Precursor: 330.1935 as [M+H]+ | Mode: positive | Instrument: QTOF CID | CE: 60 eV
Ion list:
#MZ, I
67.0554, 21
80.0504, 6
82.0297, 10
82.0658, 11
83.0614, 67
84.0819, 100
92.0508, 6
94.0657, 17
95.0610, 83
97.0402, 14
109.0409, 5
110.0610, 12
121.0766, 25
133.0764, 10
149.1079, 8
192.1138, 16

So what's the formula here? C17H23N5O2
Which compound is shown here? N-(5-cyclopropyl-3-methyl-1,2-oxazol-4-yl)-3-(4-methyl-1H-pyrazol-1-yl)piperidine-1-carboxamide
Proposed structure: Cc1cnn(C2CCCN(C(=O)Nc3c(C)noc3C3CC3)C2)c1
